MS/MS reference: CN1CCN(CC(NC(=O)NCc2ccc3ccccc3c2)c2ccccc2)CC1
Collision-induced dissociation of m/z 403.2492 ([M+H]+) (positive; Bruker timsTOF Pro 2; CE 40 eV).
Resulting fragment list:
70.066:14[C4H8N+] 98.085:9[C5H10N2+] 105.070:16[C8H9+] 111.093:3[C6H11N2+] 112.100:2[C6H12N2+] 120.082:21[C8H10N+] 141.071:100[C11H9+] 160.113:31[C11H14N+] 203.155:87[C13H19N2+] 246.160:22[C14H20N3O+] 303.149:13[C20H19N2O+]
CCS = 199.5
